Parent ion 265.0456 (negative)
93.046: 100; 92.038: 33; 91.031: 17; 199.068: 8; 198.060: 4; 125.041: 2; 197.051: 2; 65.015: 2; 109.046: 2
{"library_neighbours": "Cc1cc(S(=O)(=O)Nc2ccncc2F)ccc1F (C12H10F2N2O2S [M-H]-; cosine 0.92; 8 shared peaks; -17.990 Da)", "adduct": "[M-H]-", "candidate_formulas": "C7H14F3O5P (-0.8 ppm), C20H7F (-1.1 ppm), C12H11FN2O2S (+1.3 ppm); 36 CHNOPSFCl formulas within 10 ppm", "formula": "C12H11FN2O2S", "smiles": "Cc1cc(S(=O)(=O)Nc2ccncc2)ccc1F", "name": "4-fluoro-3-methyl-N-(pyridin-4-yl)benzene-1-sulfonamide", "instrument": "Bruker timsTOF Pro 2", "collision_energy": "60 eV", "ccs": "156.2"}
